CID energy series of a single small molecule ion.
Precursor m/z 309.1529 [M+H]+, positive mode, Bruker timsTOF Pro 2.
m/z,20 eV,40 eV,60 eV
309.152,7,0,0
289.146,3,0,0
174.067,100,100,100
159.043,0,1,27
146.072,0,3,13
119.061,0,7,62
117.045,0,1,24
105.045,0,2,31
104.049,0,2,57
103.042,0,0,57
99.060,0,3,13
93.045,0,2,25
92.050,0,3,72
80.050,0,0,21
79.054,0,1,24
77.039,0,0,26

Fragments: 174.067 C9H8N3O+; 159.043 C8H5N3O+; 117.045 C7H5N2+; 99.060 C6H8F+; 93.045 C5H5N2+; 92.050 C6H6N+; 80.050 C5H6N+; 79.054 C6H7+
Formula: C15H18F2N4O
Smiles: Cn1ncc(C(=O)NC2CCC(F)(F)CC2)c1-n1cccc1
